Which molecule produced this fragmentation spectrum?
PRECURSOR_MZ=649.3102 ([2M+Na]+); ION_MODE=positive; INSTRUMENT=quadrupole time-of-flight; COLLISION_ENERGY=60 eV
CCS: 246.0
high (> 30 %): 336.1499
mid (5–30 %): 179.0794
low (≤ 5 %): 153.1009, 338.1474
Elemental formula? C15H21F2N3O2. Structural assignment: N(C(=O)CCNC(=O)NCCc1cccc(F)c1F)C(C)C.
